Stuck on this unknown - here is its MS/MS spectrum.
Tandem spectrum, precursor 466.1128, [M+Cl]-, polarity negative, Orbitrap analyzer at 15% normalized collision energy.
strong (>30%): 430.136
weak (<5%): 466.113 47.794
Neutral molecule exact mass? 431.1432. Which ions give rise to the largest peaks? 430.136 C20H18F6N3O-. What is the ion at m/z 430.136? C20H18F6N3O-. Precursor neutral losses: ClH (hydrogen chloride) to 430.136. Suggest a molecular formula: C20H19F6N3O. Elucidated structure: O=C(CN1CCN(c2ccccc2)CC1)Nc1cc(C(F)(F)F)cc(C(F)(F)F)c1.
